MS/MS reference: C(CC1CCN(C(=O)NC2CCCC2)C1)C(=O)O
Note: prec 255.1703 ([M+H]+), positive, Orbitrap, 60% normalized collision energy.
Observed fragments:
m/z|RA|Ion
67.0539|5.4|C5H7+
69.0696|6.2|C5H9+
79.0539|5.7|C6H7+
80.0491|3.5|C5H6N+
81.0695|18.7|C6H9+
82.0648|100.0|C5H8N+
85.0644|8.7|C5H9O+
126.0910|11.5|C7H12NO+
